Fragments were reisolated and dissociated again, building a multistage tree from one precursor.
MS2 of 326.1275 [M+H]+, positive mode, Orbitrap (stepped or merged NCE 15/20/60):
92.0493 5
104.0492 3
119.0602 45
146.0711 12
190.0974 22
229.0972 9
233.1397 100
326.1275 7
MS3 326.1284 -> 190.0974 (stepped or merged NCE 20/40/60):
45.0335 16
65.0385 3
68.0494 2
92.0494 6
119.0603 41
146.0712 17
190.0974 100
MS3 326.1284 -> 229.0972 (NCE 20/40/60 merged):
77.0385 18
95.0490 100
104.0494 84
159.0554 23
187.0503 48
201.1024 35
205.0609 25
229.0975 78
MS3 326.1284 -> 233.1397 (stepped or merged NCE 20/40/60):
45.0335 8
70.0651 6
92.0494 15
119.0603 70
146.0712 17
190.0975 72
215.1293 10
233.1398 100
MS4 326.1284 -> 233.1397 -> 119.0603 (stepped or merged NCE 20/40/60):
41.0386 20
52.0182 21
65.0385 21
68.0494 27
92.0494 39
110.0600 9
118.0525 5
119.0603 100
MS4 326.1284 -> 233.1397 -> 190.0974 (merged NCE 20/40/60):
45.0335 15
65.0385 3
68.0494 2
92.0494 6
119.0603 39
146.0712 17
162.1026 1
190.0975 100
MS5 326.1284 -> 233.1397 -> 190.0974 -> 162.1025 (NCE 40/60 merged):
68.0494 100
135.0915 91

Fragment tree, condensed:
C13H20N5O3S+ -(C3H8N2O2S)-> C10H12N3O+
C13H20N5O3S+ -(CH3NO2S)-> C12H17N4O+ -(C5H10N2O)-> C7H7N2+
C13H20N5O3S+ -(CH3NO2S)-> C12H17N4O+ -(C2H5N)-> C10H12N3O+ -(CO)-> C9H12N3+
Anyone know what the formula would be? C13H19N5O3S. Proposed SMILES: C1(c2nccc(C(=O)N3CCN(S(=O)(=O)NC)CC3)n2)CC1.
